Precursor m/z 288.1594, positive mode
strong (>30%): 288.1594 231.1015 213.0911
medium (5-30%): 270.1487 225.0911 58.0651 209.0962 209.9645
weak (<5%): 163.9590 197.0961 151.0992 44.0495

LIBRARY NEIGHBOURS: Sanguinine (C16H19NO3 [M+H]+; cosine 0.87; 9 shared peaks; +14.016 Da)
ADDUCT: [M+H]+
FORMULA: C17H21NO3
FRAGMENTS: 270.1487 C17H20NO2+, 231.1015 C14H15O3+, 213.0911 C14H13O2+
NEUTRAL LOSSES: H2O (water) to 270.1487
CLASS: Galanthamine-type amaryllidaceae alkaloids
NP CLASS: Alkaloids; Tyrosine alkaloids; Amarylidaceae alkaloids
SMILES: COc1ccc2c3c1OC1CC(O)C=CC31CCN(C)C2
NAME: galanthamine
INSTRUMENT: Orbitrap ID-X
COLLISION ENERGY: 20% (normalized)
